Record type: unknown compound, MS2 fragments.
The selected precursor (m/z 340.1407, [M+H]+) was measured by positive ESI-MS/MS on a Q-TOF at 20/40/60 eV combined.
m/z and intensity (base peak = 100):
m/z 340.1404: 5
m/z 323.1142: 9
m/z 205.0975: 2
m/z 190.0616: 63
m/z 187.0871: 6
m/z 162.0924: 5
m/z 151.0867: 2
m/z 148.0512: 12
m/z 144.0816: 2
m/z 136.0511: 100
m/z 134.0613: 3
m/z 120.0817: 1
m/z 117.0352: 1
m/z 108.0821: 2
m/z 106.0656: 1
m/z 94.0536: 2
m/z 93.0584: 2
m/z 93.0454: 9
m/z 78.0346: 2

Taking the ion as [M+H]+, the neutral mass is 340.1407 - 1.0073 = 339.1334 Da.
Tolerance 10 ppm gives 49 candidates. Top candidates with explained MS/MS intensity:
C17H17N5O3 +0.8 ppm, 100%
C14H18FN5O4 -2.5 ppm, 100%
C12H18ClN9O +3.4 ppm, 100%
C11H18N9O2P +3.9 ppm, 100%
Rather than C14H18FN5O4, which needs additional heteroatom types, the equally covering C17H17N5O3 is selected (+0.8 ppm, RDBE 12).
Main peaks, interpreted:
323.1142 C17H15N4O3+, loss of ammonia (H3N)
190.0616 C9H8N3O2+, loss of C8H10N2O
187.0871 C11H11N2O+, loss of C6H7N3O2
162.0924 C10H12NO+, loss of C7H6N4O2
148.0512 C7H6N3O+, loss of C10H12N2O2
136.0511 C6H6N3O+, loss of C11H12N2O2
Here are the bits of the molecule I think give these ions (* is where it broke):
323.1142 *C(=O)c1ccc(NC(=O)CCn2nc3ccccn3c2=O)c(C)c1
190.0616 *C(=O)CCn1nc2ccccn2c1=O
162.0924 *CCC(=O)Nc1ccc(*)cc1C
148.0512 *Cn1nc2ccccn2c1=O
The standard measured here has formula C17H17N5O3 and structure Cc1cc(C(N)=O)ccc1NC(=O)CCn1nc2ccccn2c1=O.
